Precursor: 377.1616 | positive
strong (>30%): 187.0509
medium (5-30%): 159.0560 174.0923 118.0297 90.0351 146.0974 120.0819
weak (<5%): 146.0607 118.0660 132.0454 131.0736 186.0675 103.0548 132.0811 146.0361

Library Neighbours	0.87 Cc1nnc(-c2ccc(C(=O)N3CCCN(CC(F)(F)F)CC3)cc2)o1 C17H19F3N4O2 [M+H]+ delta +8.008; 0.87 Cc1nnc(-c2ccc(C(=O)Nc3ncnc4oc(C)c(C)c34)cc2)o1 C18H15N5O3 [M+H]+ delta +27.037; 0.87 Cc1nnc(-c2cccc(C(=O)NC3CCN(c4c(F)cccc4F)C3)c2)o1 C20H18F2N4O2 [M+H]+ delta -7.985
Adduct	[M+H]+
Neutral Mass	376.1535
Formula	C21H20N4O3
Fragments	187.0509 C10H7N2O2+, 174.0923 C11H12NO+, 159.0560 C9H7N2O+, 146.0974 C10H12N+, 146.0607 C9H8NO+, 120.0819 C8H10N+, 118.0297 C7H4NO+, 90.0351 C6H4N+
Groups	amide; lactam; benzene ring
Smiles	Cc1ccc(N2CCC(NC(=O)c3cccc(-c4nnc(C)o4)c3)C2=O)cc1
Instrument	Bruker timsTOF Pro 2
Collision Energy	40 eV
Ccs	201.6
